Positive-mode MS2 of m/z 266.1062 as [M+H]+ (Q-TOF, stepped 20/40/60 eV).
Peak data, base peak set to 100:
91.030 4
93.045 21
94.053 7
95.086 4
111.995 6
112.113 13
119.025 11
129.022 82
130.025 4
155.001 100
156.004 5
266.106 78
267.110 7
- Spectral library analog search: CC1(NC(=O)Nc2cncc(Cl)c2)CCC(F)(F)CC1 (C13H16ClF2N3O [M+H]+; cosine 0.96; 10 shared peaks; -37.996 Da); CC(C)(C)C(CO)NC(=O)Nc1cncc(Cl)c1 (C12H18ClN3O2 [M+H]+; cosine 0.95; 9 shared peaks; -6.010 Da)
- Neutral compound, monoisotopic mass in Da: 265.0982
- Formulas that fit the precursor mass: C10H19NO5S (+2.0 ppm), C13H16ClN3O (+2.8 ppm), C6H10F3N9 (-8.3 ppm), C10H20ClN3OS (-9.9 ppm); 20 CHNOPSFCl formulas within 10 ppm
- What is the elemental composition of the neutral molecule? C13H16ClN3O
- Suggested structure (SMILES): O=C(Nc1cncc(Cl)c1)NC12CCC(CC1)C2
